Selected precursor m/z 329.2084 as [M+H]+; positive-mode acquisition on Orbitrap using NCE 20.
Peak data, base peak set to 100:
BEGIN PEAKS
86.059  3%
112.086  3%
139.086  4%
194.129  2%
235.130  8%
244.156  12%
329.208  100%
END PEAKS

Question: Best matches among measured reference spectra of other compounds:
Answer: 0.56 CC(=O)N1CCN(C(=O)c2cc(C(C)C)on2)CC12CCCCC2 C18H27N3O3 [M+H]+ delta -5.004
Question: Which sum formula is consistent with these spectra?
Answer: C17H24N6O
Question: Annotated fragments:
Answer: 244.156 C13H18N5+, 235.130 C10H15N6O+, 139.086 C7H11N2O+, 86.059 C4H8NO+
Question: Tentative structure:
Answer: CC(=O)N1CCN(c2ncnc3c2cnn3C)CC12CCCCC2
Question: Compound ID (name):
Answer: 1-(4-{1-methyl-1H-pyrazolo[3,4-d]pyrimidin-4-yl}-1,4-diazaspiro[5.5]undecan-1-yl)ethan-1-one
